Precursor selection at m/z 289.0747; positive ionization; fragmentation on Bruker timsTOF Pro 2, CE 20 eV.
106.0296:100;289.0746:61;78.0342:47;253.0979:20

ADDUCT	[M+H]+
FORMULA	C15H13ClN2O2
SMILES	CC1CN(C(=O)c2ccccn2)c2cc(Cl)ccc2O1
